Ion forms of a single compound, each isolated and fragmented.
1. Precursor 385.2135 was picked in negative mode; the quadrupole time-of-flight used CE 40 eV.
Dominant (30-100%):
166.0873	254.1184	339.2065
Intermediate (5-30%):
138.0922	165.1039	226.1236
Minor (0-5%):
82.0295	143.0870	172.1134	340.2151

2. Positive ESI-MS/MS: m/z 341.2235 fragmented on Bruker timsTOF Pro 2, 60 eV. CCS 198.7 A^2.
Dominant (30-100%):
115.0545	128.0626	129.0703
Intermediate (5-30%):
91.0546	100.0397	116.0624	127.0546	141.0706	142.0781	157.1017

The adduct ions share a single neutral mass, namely 340.2153 from 385.2135 as [M+HCOO]-; 340.2162 from 341.2235 as [M+H]+.
- Deduce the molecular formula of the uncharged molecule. C21H28N2O2
- Note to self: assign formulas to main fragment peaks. from the [M+HCOO]- precursor, 339.2065 C21H27N2O2-; 254.1184 C16H16NO2-; 226.1236 C15H16NO-; 166.0873 C9H12NO2-; 138.0922 C8H12NO-
- Any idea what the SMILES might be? O=C(CCC(=O)NC1CCCC1)NCC1C2CCc3ccccc3C21
- Substance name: N-({1H,1aH,2H,3H,7bH-cyclopropa[a]naphthalen-1-yl}methyl)-N'-cyclopentylbutanediamide
